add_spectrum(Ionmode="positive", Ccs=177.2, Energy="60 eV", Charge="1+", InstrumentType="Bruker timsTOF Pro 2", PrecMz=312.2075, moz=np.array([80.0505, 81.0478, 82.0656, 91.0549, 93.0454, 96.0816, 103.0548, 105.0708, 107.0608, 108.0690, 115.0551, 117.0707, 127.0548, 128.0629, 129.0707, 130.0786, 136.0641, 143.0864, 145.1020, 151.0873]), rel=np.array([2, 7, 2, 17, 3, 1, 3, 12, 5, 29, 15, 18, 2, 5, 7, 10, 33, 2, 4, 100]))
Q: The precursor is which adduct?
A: [M+H]+
Q: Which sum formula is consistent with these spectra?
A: C19H25N3O
Q: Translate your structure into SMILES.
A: CC(C)c1cc(C(=O)NCC2CCCc3ccccc32)nn1C
